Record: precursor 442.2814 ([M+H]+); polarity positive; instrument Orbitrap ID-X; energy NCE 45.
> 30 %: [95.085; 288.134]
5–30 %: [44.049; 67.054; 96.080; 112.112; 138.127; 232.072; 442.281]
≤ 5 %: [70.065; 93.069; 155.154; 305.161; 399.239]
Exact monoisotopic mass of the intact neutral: 441.2740. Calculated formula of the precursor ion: C24H36N5O3+. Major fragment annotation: 288.134 C15H18N3O3+, 95.085 C7H11+, 44.049 C2H6N+. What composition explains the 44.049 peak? C2H6N+. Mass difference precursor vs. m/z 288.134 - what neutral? C9H18N2. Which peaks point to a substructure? 70.065 = pyrrolinium (proline/pyrrolidine immonium). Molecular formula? C24H35N5O3. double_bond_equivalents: 10. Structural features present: amide; tertiary amine; pyridine; piperidine; pyrrolidine; pyrimidine. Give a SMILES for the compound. CC(C)Cn1c(=O)[nH]c(=O)c2c(C(=O)N3CCCC34CCN(C)CC4)cc(C(C)C)nc21.
